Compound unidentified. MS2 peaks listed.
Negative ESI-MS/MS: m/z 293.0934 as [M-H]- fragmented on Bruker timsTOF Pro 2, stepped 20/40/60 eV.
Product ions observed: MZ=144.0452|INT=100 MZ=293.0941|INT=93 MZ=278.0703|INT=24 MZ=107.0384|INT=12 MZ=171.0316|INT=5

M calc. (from [M-H]-): 293.0934 + 1.0073 = 294.1007 Da
Formula: C17H14N2O3, +0.8 ppm, RDBE 12 (one of 40 candidates at 10 ppm).
Fragment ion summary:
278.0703 C16H10N2O3-, loss of a methyl radical (CH3)
171.0316 C10H5NO2-, loss of C7H8NO
144.0452 C9H6NO-, loss of C8H7NO2
107.0384 C6H5NO-, loss of C11H8NO2
Substructure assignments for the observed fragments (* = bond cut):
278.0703 *Oc1ccc(NC(=O)c2c[nH]c(=O)c3ccccc23)cc1
171.0316 *C(=O)c1c[nH]c(=O)c2ccccc12
144.0452 *c1c[nH]c(=O)c2ccccc12
107.0384 *Nc1ccc(O*)cc1
The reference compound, COc1ccc(NC(=O)c2c[nH]c(=O)c3ccccc23)cc1, has the formula C17H14N2O3.
